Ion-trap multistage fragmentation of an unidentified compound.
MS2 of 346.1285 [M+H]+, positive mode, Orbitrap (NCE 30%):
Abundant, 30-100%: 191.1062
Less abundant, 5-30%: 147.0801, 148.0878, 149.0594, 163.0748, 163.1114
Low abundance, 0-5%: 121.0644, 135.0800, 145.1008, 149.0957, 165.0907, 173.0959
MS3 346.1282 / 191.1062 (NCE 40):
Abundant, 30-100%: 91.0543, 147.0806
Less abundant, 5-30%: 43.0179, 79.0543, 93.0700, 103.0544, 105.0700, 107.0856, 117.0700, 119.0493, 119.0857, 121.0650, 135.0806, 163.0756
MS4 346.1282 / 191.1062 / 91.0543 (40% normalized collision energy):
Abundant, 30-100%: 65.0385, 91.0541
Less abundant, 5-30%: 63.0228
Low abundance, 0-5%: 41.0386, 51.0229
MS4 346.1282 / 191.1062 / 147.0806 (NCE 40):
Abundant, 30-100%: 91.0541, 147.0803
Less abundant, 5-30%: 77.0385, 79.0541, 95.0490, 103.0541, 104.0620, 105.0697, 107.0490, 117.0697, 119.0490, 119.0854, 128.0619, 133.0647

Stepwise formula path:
C18H20NO6+, minus C6H5NO4 gives C12H15O2+, minus C5H8O2 gives C7H7+
C18H20NO6+, minus C6H5NO4 gives C12H15O2+, minus C2H4O gives C10H11O+
Q: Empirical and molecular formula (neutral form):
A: C18H19NO6
Q: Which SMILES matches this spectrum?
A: CCOc1cc2c(cc1CNC(=O)c1ccc(C(=O)O)o1)OC(C)C2
Q: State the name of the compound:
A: 5-{[(5-ethoxy-2-methyl-2,3-dihydro-1-benzofuran-6-yl)methyl]carbamoyl}furan-2-carboxylic acid
